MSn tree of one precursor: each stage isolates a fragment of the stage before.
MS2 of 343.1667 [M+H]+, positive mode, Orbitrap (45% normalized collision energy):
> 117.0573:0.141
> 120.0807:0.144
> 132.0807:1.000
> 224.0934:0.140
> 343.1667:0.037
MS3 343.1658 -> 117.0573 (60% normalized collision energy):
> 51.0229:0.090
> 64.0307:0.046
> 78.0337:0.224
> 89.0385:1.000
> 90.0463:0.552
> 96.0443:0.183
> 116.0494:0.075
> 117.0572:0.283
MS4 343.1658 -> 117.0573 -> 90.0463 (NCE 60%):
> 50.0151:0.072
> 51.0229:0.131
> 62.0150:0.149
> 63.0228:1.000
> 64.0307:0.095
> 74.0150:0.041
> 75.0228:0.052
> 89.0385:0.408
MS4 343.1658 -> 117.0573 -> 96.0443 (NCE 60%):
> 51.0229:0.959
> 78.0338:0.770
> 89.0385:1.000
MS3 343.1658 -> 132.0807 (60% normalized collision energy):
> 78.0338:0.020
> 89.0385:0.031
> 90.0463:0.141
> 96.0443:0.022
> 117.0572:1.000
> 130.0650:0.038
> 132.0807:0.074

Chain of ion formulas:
C20H19N6+ -(C12H12N5)-> C8H7N+ -(CHN)-> C7H6+
C20H19N6+ -(C11H9N5)-> C9H10N+
Formula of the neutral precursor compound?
C20H18N6
Enter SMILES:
n1cc2c(N3CCC(c4ccccn4)C3)ncnc2n1-c1ccccc1
